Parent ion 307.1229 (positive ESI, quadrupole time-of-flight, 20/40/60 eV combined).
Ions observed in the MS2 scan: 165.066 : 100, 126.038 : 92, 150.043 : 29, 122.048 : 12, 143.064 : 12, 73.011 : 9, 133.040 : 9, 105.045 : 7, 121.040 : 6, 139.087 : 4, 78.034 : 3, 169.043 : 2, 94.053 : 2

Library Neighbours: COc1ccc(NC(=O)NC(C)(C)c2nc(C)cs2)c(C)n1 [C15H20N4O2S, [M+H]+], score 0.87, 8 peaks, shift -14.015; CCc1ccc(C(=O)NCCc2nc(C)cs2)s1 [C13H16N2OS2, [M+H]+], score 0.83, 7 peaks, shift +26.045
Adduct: [M+H]+
Formula: C14H18N4O2S
Fragments: 165.066 C8H9N2O2+; 150.043 C7H6N2O2+; 143.064 C6H11N2S+; 133.040 C7H5N2O+; 126.038 C6H8NS+; 122.048 C6H6N2O+; 121.040 C6H5N2O+; 105.045 C6H5N2+
Rdbe: 8
Smiles: COc1ccc(NC(=O)NC(C)c2ncc(C)s2)c(C)n1
